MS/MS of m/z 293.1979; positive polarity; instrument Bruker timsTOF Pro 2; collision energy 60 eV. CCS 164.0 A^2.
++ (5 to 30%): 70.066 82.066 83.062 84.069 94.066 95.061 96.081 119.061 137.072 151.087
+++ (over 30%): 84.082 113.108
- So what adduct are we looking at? [M+H]+
- Theoretical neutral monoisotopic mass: 292.1899
- Can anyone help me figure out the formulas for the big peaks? 113.108 C6H13N2+, 95.061 C5H7N2+, 84.082 C5H10N+, 84.069 C4H8N2+, 82.066 C5H8N+
- What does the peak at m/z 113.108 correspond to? C6H13N2+
- What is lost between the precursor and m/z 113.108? C9H12N2O2
- Top-ranked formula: C15H24N4O2
- Sum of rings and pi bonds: 6
- Structure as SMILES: CCC1C(=O)NCCN1CC1CCOC1c1ccnn1C
- Identity: 3-ethyl-4-{[(2R,3S)-2-(1-methyl-1H-pyrazol-5-yl)oxolan-3-yl]methyl}piperazin-2-one
